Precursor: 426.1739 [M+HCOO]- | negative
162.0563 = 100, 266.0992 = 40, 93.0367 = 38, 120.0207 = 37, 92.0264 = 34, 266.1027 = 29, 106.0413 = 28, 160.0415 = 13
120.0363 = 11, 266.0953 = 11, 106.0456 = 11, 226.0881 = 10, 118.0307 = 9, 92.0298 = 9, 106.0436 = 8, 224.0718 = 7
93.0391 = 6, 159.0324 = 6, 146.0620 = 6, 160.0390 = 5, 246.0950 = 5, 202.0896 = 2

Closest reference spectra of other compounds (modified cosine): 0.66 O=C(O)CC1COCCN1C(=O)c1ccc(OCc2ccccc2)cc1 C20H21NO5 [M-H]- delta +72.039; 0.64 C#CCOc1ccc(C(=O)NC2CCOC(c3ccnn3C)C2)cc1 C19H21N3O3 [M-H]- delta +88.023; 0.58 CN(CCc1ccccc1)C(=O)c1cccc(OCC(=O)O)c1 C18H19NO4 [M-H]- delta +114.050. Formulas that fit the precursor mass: C15H28F5NO2S (-1.0 ppm), C20H25F2NO4 (+1.4 ppm), C15H25F6NO3 (+4.8 ppm), C19H23N7S (+5.6 ppm), C18H24F5NO2 (+7.8 ppm); 65 CHNOPSFCl formulas within 10 ppm. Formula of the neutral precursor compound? C20H25F2NO4. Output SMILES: CC(C)(C)OC(=O)COc1ccc(C(=O)NC2CC3(C2)CC(F)(F)C3)cc1. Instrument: Bruker timsTOF Pro 2. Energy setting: 60 eV. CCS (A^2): 206.4.
